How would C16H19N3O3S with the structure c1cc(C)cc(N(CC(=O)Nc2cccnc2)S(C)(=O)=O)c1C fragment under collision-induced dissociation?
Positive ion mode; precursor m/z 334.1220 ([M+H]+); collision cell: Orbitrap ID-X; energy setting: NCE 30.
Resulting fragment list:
121.0395, 377
134.0964, 158
135.1041, 999
255.1366, 65
334.1220, 52
